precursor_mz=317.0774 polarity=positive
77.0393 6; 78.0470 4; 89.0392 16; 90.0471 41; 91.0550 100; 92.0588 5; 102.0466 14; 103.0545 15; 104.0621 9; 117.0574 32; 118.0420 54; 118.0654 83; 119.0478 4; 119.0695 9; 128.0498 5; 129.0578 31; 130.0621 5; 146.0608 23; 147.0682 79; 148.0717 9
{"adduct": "[M+H]+", "neutral_mass": "316.0693", "candidate_formulas": "C13H14F2N2O3S (+2.5 ppm), C16H10F6 (+4.6 ppm), C10H14Cl2N8 (-5.5 ppm), C13H14F6S (-6.1 ppm), C8H17FN4O4S2 (+8.2 ppm); 72 CHNOPSFCl formulas within 10 ppm", "formula": "C13H14F2N2O3S", "fragments": "147.0682 C9H9NO+; 129.0578 C9H7N+; 118.0654 C8H8N+; 117.0574 C8H7N+; 103.0545 C8H7+", "smiles": "O=C1NCCc2ccc(S(=O)(=O)N3CC(F)C(F)C3)cc21", "instrument": "Bruker timsTOF Pro 2", "collision_energy": "60 eV", "ccs": "164.7"}
